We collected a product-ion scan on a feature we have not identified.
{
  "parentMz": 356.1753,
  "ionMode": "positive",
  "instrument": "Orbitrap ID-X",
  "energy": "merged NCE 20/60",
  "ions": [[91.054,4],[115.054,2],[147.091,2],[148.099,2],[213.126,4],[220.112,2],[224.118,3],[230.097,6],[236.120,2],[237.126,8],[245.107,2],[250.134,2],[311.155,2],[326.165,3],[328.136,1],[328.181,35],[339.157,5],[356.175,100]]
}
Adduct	[M+H-H2O]+
Formula	C23H23N3O2
Groups	amide, ketone, benzene ring, imidazole
Smiles	O=C(CCC(=O)c1ccccc1)Nc1ccccc1-c1cn2c(n1)CCCC2
